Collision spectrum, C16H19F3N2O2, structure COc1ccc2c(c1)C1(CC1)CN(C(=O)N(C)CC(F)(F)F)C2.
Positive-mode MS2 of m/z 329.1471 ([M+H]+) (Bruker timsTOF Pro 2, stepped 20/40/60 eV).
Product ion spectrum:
strong (>30%): 90.036 140.033 [C4H5F3NO+] 216.103 [C13H14NO2+]
medium (5-30%): 115.055 158.073 173.096 [C12H13O+] 188.108 329.147 [C16H20F3N2O2+]
